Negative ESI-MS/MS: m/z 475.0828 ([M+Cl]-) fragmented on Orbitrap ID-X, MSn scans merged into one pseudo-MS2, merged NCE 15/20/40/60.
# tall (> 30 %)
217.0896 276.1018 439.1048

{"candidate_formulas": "C18H27Cl2F5S (+0.8 ppm), C13H18F6N4O6 (+0.8 ppm), C23H21ClN2O5 (-1.1 ppm), C22H27ClFO2PS (-1.8 ppm), C15H27F3O7S2 (-3.7 ppm); 151 CHNOPSFCl formulas within 5 ppm", "formula": "C23H21ClN2O5", "neutral_losses": "ClH (hydrogen chloride) to 439.1048", "class": "Harmala alkaloids", "smiles": "c1cccc2c3c([nH]c12)C(c1ccc(C(=O)OC)cc1)N(C(=O)CCl)C(C(=O)OC)C3", "name": "RSL3"}
